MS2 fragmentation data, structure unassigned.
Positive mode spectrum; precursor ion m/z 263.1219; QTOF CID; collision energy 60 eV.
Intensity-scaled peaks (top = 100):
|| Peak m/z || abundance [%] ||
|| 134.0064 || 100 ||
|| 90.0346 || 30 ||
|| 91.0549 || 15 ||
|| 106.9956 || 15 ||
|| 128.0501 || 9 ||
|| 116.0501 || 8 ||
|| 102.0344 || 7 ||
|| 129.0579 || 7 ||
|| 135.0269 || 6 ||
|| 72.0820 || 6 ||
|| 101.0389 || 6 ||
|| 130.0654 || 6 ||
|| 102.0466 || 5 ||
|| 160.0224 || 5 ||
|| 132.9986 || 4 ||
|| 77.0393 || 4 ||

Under [M+H]+, neutral M equals 263.1219 - 1.0073 = 262.1146 Da.
10 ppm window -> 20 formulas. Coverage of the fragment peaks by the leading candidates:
C8H17F3N2O4 +2.2 ppm, 47%
C14H18N2OS +2.4 ppm, 83%
C9H13F3N6 -2.9 ppm, 11%
C19H15F -4.4 ppm, 11%
C7H15FN8S +8.3 ppm, 34%
Best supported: C14H18N2OS, mass error +2.4 ppm, RDBE 7.
The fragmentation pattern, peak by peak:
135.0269 C8H7S+, loss of C6H12N2O
134.0064 C7H4NS+, loss of C7H15NO
106.9956 C6H3S+, loss of C8H16N2O
102.0344 C7H4N+, loss of C7H15NOS
72.0820 C4H10N+, loss of C10H9NOS
Matched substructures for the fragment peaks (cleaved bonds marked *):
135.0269 *c1cccc(SC(*)C)c1
134.0064 *Sc1cccc(C#N)c1
106.9956 *Sc1cccc(*)c1
102.0344 *c1cccc(C#N)c1
The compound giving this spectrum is 2-[(3-cyanophenyl)sulfanyl]-N-methyl-N-(propan-2-yl)propanamide, C14H18N2OS, SMILES c1c(C#N)cccc1SC(C)C(=O)N(C)C(C)C.
